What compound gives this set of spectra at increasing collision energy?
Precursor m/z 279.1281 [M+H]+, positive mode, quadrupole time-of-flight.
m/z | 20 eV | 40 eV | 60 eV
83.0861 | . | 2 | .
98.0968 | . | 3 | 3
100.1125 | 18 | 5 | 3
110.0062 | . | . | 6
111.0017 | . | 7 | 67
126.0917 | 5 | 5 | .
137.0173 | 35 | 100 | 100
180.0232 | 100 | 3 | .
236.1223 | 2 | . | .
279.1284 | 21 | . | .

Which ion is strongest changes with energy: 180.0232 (C7H6N3OS+) at the low end, 137.0173 (C6H5N2S+) at the high end.
- Which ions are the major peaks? 180.0232 C7H6N3OS+, 137.0173 C6H5N2S+, 100.1125 C6H14N+
- Predicted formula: C13H18N4OS
- What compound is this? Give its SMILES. O=C(NCc1cn2ccsc2n1)N1CCCCCC1
